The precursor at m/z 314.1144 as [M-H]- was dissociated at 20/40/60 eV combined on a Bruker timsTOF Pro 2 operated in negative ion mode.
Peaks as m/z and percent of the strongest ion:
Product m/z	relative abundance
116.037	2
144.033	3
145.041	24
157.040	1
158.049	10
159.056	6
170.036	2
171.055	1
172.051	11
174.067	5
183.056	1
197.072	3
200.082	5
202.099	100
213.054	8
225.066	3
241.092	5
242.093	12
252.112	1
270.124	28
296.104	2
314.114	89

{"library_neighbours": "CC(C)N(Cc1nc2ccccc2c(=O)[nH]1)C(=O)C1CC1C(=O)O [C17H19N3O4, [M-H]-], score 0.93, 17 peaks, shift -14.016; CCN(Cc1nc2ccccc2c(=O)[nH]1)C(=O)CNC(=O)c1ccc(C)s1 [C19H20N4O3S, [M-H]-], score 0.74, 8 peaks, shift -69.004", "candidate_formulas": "C16H17N3O4 (-0.7 ppm), C13H24ClF2NOS (-5.8 ppm), C14H22NO5P (-6.0 ppm); 44 CHNOPSFCl formulas within 10 ppm", "formula": "C16H17N3O4", "fragments": "270.124 C15H16N3O2-; 242.093 C13H12N3O2-; 202.099 C11H12N3O-; 200.082 C11H10N3O-; 172.051 C9H6N3O-; 159.056 C9H7N2O-; 158.049 C9H6N2O-; 145.041 C8H5N2O-", "smiles": "CCN(Cc1nc2ccccc2c(=O)[nH]1)C(=O)C1CC1C(=O)O"}
